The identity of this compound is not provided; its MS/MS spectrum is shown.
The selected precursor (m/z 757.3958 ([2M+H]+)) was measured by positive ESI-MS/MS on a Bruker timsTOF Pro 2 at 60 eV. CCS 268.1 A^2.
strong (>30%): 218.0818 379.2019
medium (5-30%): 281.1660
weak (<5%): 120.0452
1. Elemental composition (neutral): C23H26N2O3
2. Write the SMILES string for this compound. Cc1cc(C)c2c(c1)CCN(C(=O)c1cccc(NC(=O)C3CCCO3)c1)C2
